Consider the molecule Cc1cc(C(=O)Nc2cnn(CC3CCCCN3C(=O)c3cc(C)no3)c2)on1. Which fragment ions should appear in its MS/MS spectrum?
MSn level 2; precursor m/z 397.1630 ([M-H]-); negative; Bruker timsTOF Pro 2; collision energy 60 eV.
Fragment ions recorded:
m/z	INTENSITY %
146.0479	3.8
133.0414	5.7
133.0369	2.2
131.0627	7.7
120.0461	4.7
108.0200	73.2
106.0416	83.6
105.0333	83.2
92.0259	100.0
91.0327	5.0
90.0344	6.5
